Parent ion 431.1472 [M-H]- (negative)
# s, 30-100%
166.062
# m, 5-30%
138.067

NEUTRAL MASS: 432.1546
FORMULA: C22H20N6O4
PRECURSOR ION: C22H19N6O4-
FRAGMENTS: 166.062 C7H8N3O2-, 138.067 C6H8N3O-
SMILES: Cc1cnc(NC(=O)c2cc(Oc3cnc(C(=O)N(C)C)nc3)c3cc(C)oc3c2)cn1
INSTRUMENT: Orbitrap ID-X
COLLISION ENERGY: 60% (normalized)
